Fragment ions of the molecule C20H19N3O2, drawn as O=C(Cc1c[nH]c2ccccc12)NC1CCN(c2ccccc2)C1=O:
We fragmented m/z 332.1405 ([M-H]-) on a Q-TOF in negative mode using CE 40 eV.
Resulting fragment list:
(130.067,100)(C9H8N-) (116.050,69)(C8H6N-) (128.050,57)(C9H6N-) (92.052,21)(C6H6N-) (199.089,15)(C12H11N2O-) (332.143,12)(C20H18N3O2-) (196.076,9)(C13H10NO-) (289.134,8)(C19H17N2O-) (184.075,8)(C12H10NO-) (156.081,7) (118.066,7)(C8H8N-) (183.089,5)
